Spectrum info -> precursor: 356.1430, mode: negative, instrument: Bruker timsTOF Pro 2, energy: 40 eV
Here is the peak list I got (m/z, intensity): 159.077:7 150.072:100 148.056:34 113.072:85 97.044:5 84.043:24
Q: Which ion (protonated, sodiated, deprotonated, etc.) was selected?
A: [M+HCOO]-
Q: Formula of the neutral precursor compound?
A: C15H19F2N3O2
Q: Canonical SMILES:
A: CC(=O)NC1CN(C(=O)NCC(C)c2ccc(F)cc2F)C1
